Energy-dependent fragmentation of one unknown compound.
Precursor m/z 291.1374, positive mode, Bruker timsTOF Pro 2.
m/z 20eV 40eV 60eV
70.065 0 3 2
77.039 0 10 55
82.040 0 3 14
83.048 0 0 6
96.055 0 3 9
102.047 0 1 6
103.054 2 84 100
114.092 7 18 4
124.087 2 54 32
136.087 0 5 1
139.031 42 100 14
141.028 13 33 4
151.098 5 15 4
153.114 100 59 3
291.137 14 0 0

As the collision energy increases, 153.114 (C7H13N4+) gives way to 103.054 (C8H7+) as the dominant ion.
Adduct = [M+H]+
Fragments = 153.114 C7H13N4+; 151.098 C7H11N4+; 139.031 C8H8Cl+; 124.087 C6H10N3+; 103.054 C8H7+; 82.040 C3H4N3+; 77.039 C6H5+
Formula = C15H19ClN4
Smiles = CC(c1ccc(Cl)cc1)N1CCCC(c2nnc[nH]2)C1
Name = 1-[1-(4-chlorophenyl)ethyl]-3-(4H-1,2,4-triazol-3-yl)piperidine
